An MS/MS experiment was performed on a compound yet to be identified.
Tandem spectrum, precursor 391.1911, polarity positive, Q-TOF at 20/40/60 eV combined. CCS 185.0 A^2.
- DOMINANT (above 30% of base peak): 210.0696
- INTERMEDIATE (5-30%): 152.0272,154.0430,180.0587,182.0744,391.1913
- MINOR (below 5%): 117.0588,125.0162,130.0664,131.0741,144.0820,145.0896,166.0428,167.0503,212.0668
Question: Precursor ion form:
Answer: [M+H]+
Question: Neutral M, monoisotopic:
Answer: 390.1823
Question: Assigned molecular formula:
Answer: C20H27ClN4O2
Question: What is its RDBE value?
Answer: 9
Question: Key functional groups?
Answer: alcohol, secondary amine, aniline nitrogen, benzene ring, morpholine, pyrazole, aryl chloride
Question: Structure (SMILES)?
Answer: c1(CNC2CC(Cn3cccn3)CC2O)c(Cl)cccc1N1CCOCC1
